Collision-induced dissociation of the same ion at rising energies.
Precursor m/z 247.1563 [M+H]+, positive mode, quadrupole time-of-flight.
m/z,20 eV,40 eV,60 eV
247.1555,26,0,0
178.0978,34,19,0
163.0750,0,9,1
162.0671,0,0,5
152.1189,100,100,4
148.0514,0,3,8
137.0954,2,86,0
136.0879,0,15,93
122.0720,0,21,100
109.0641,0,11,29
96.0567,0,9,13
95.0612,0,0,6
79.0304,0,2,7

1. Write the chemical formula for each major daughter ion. 178.0978 C9H12N3O+, 152.1189 C8H14N3+, 136.0879 C7H10N3+, 96.0567 C4H6N3+
2. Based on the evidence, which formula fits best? C13H18N4O
3. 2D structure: CC#CCNC(=O)Nc1ccc(C(C)(C)C)nn1
